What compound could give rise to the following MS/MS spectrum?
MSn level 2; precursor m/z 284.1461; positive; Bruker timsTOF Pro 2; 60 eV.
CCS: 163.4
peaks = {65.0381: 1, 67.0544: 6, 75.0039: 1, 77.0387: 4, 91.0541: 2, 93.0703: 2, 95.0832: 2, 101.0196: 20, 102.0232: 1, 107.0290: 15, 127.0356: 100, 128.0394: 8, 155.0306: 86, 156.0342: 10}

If [M+H]+ is correct, the neutral compound is 284.1461 - 1.0073 = 283.1388 Da.
Only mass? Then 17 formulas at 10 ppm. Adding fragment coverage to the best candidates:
C10H25N3O2S2 0.0 ppm, 78%
C15H19F2NO2 +1.5 ppm, 92%
C10H17N7O3 -1.6 ppm, 86%
C9H21N3O7 +3.1 ppm, 72%
C11H26NO3PS +6.1 ppm, 78%
C15H19F2NO2 accounts for m/z 107.0290 as C7H4F+, something the runner-up C10H17N7O3 cannot do.
Formula C15H19F2NO2 matches the most product ion signal (+1.5 ppm, 6 rings plus double bonds).
Major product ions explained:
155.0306 C8H5F2O+, loss of C7H15NO
127.0356 C7H5F2+, loss of C8H15NO2
107.0290 C7H4F+, loss of C8H16FNO2
77.0387 C6H5+, loss of C9H15F2NO2; phenyl
67.0544 C5H7+, loss of C10H13F2NO2
Here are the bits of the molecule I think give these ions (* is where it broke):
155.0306 *C(=O)c1cc(C)c(F)cc1F
127.0356 *c1cc(C)c(F)cc1F
The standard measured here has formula C15H19F2NO2 and structure Cc1cc(C(=O)NCC2CCCC(O)C2)c(F)cc1F.
